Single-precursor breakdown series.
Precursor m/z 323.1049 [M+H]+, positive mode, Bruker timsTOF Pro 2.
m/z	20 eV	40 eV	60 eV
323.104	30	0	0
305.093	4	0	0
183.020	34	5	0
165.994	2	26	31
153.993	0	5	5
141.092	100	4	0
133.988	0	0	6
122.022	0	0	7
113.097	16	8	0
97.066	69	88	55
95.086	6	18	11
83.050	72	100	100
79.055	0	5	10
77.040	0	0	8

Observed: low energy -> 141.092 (C8H13O2+) base peak; high energy -> 83.050 (C5H7O+) base peak.
Fragment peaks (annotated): 183.020 C5H6F3N2S+; 165.994 C5H3F3NS+; 141.092 C8H13O2+; 113.097 C7H13O+; 97.066 C6H9O+; 95.086 C7H11+; 83.050 C5H7O+. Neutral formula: C13H17F3N2O2S. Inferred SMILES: CC(C(=O)NCc1nc(C(F)(F)F)cs1)C1CCOCC1.
